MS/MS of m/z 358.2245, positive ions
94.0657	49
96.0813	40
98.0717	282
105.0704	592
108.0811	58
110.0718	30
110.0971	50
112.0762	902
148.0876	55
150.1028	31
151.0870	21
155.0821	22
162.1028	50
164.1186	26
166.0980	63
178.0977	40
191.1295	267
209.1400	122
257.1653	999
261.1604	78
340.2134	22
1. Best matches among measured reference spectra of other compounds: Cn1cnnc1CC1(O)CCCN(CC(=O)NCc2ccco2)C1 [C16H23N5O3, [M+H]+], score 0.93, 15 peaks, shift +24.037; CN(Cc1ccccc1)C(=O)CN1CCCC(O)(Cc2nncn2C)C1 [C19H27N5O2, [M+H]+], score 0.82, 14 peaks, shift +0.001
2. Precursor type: [M+H]+
3. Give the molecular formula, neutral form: C19H27N5O2
4. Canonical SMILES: Cc1ccccc1CNC(=O)CN1CCCC(O)(Cc2nncn2C)C1
5. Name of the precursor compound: 2-{3-hydroxy-3-[(4-methyl-4H-1,2,4-triazol-3-yl)methyl]piperidin-1-yl}-N-[(2-methylphenyl)methyl]acetamide
6. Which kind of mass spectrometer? Bruker timsTOF Pro 2
7. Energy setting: 40 eV
8. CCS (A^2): 188.8
